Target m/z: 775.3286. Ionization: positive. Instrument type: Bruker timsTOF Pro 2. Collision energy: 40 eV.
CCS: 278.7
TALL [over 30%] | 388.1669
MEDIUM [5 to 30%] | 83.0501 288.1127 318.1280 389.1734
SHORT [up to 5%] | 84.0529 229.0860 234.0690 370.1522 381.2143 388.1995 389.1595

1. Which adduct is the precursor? [2M+H]+
2. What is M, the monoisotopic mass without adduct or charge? 387.1594
3. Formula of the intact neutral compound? C20H22FN3O4
4. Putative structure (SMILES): CCC1CN(C(=O)c2ccc(=O)n(-c3ccc(F)cc3)n2)CC2(CCOC2)O1
